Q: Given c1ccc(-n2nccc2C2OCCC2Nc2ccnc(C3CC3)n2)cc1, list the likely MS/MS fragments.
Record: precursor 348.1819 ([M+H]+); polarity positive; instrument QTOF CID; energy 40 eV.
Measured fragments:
- large (30-100%): 136.0880 168.0817 183.0924 195.0925 277.1452 318.1712 330.1722
- medium (5-30%): 135.0922 213.1029 234.1027 251.1296 263.1297
Collision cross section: 182.2
